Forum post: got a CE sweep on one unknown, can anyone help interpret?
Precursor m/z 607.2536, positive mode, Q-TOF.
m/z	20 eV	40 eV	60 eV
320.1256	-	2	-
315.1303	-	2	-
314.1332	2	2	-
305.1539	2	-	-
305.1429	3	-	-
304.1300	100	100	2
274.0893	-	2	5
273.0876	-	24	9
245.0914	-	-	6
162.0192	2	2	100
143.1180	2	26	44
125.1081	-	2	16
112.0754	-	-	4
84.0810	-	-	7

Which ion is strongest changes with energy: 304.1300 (C15H18N3O4+) at the low end, 162.0192 (C8H4NO3+) at the high end.
1. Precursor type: [2M+H]+
2. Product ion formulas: 304.1300 C15H18N3O4+, 273.0876 C14H13N2O4+, 162.0192 C8H4NO3+, 143.1180 C7H15N2O+, 125.1081 C7H13N2+
3. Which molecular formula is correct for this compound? C15H17N3O4
4. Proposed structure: O=C(c1ccc2oc(=O)[nH]c2c1)N1CCCC(C(=O)NC)C1
